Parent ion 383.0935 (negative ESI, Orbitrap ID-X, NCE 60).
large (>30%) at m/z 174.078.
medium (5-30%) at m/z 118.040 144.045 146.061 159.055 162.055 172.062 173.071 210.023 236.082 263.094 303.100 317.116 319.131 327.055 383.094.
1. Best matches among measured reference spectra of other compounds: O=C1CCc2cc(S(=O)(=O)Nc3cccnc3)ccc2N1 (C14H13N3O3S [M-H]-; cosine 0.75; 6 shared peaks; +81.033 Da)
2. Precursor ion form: [M-H]-
3. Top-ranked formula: C17H16N6O3S
4. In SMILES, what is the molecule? Cn1cnnc1-c1cncc(NS(=O)(=O)c2ccc3c(c2)CCC(=O)N3)c1
